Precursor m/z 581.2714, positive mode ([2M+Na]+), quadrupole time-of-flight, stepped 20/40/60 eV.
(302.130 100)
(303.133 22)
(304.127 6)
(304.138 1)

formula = C14H21N3OS
